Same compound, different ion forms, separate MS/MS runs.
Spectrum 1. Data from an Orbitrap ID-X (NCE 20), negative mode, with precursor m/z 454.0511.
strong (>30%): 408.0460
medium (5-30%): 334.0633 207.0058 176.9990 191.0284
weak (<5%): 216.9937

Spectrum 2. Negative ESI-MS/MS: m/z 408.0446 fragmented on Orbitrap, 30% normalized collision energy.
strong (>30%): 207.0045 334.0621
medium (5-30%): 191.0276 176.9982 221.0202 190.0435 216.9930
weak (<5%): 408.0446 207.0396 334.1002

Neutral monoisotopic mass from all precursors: 409.0529 from 454.0511 as [M+HCOO]-; 409.0519 from 408.0446 as [M-H]-.
formula: C18H14F3N3OS2
fragments: from the [M+HCOO]- precursor, 408.0460 C18H13F3N3OS2-, 216.9937 C9H4F3OS-
smiles: O=C(CSc1ncnc2sc3c(c12)CCC3)Nc1cccc(C(F)(F)F)c1
